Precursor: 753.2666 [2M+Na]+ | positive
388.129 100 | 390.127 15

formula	C19H24ClNO4
instrument	Bruker timsTOF Pro 2
collision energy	40 eV
ccs	267.5
